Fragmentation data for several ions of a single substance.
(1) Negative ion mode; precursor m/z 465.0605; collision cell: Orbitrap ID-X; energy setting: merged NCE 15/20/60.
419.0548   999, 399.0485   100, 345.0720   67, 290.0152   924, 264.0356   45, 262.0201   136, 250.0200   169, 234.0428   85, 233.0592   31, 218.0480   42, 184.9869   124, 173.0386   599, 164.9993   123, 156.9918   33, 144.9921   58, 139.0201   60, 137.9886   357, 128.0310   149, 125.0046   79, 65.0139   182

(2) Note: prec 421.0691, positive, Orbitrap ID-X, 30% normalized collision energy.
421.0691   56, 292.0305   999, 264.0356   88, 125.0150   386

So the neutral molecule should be 420.0623 from 465.0605 as [M+HCOO]-; 420.0618 from 421.0691 as [M+H]+.
Q: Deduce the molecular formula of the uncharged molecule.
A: C19H15ClF2N4OS
Q: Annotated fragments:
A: from the [M+HCOO]- precursor, 419.0548 C19H14ClF2N4OS-; 399.0485 C19H13ClFN4OS-; 218.0480 C11H9ClN3-
Q: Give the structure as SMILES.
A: O=C(CSc1cc(NCc2ccc(Cl)cc2)ncn1)Nc1cc(F)ccc1F
